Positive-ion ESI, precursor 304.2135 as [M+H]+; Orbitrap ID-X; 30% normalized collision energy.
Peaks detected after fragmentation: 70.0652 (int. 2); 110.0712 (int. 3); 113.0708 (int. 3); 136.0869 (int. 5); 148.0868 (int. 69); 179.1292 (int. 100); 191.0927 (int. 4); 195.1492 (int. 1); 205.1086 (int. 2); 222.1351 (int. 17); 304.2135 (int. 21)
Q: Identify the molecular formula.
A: C16H25N5O
Q: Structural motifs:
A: aniline nitrogen, urea
Q: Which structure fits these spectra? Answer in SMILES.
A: Cc1ccc(N2CC(N(C)C(=O)NC3CCCCC3)C2)nn1
